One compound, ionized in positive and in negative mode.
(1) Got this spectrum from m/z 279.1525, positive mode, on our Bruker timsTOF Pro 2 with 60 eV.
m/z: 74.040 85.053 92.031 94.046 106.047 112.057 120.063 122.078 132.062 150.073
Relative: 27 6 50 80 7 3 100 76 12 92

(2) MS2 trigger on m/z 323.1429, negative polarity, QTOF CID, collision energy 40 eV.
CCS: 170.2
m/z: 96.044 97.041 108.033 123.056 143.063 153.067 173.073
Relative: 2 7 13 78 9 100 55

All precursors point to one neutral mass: 278.1452 from 279.1525 as [M+H]+, 278.1447 from 323.1429 as [M+HCOO]-.
Based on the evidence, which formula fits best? C12H20F2N2O3. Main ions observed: from the [M+H]+ precursor, 150.073 C6H10F2NO+, 122.078 C5H10F2N+, 120.063 C5H8F2N+, 94.046 C3H6F2N+, 92.031 C3H4F2N+. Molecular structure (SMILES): OC1(C)CC(NC(=O)C2COCCN2CC(F)F)C1.
